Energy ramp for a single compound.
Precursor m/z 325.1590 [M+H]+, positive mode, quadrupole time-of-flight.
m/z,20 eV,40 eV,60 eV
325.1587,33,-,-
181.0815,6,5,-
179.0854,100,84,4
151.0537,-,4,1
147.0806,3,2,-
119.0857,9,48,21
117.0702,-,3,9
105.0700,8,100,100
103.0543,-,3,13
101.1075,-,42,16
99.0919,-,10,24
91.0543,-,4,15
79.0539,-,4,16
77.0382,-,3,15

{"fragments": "119.0857 C9H11+; 105.0700 C8H9+; 103.0543 C8H7+; 101.1075 C5H13N2+; 99.0919 C5H11N2+; 91.0543 C7H7+; 79.0539 C6H7+; 77.0382 C6H5+", "formula": "C16H24N2O3S", "smiles": "Cc1ccc(CCC(=O)N2CCCN(S(C)(=O)=O)CC2)cc1"}
